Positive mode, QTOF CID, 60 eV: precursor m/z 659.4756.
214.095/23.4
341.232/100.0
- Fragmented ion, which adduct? [2M+Na]+
- What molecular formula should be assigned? C18H30N4O
- Unsaturation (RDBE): 6
- Which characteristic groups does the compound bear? urea, pyrazole
- 2D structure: CC(C)N(CC1CCC1)C(=O)NCc1ccn(C2CCCC2)n1
- Identity: 3-(cyclobutylmethyl)-1-[(1-cyclopentyl-1H-pyrazol-3-yl)methyl]-3-(propan-2-yl)urea
